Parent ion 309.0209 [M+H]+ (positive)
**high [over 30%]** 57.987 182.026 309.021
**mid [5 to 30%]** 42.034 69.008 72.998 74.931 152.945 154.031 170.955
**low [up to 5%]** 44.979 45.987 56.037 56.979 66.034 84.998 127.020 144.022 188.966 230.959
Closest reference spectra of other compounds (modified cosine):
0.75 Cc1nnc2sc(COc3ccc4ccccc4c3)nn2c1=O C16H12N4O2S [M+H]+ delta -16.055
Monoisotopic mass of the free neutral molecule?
308.0135
Give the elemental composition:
C12H9ClN4O2S
Which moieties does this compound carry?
benzene ring; aryl chloride
Report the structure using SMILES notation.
c1(C)nnc2sc(COc3ccccc3Cl)nn2c1=O
Instrument:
Orbitrap ID-X, MSn scans merged into one pseudo-MS2
Energy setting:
merged NCE 20/30/40/60
